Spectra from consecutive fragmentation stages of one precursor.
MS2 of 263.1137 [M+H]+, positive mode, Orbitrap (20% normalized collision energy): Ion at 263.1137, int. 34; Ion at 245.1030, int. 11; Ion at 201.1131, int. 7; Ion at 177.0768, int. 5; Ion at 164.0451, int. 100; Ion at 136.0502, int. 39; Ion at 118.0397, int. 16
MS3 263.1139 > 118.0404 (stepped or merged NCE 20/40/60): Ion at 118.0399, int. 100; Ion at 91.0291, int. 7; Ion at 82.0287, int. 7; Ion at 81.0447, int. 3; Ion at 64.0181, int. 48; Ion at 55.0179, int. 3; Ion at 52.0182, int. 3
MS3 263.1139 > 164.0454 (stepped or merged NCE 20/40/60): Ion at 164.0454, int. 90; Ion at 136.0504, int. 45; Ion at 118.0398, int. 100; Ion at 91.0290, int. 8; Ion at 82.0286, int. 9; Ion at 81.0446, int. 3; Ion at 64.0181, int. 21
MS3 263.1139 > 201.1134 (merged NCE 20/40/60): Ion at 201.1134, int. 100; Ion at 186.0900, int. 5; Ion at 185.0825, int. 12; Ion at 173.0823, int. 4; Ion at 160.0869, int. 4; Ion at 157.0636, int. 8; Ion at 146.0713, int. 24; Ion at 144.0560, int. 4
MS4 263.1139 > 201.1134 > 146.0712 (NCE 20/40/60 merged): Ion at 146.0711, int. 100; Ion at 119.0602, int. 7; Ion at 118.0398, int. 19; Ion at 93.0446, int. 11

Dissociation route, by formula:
C12H15N4O3+ -(C6H11NO3)-> C6H4N3+
C12H15N4O3+ -(CH2O3)-> C11H13N4+ -(C3H5N)-> C8H8N3+
{"formula": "C12H14N4O3", "smiles": "CN(CCCC(=O)O)C(=O)c1ncnc2[nH]ccc12"}
